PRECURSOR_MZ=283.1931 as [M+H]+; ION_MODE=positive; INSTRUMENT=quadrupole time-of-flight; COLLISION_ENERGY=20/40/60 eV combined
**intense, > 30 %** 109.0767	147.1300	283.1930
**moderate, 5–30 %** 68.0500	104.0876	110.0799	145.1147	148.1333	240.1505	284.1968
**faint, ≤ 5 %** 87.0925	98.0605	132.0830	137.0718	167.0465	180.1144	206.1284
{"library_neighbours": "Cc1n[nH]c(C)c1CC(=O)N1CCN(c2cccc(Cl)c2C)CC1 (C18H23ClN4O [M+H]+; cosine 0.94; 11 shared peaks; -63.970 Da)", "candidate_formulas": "C14H23FN4O (+0.8 ppm), C12H28FN2O2P (-5.0 ppm), C16H26O4 (+9.6 ppm); 11 CHNOPSFCl formulas within 10 ppm", "formula": "C14H23FN4O", "precursor_ion": "C14H24FN4O+", "smiles": "Cc1n[nH]c(C)c1CC(=O)N1CCN(CCCF)CC1"}
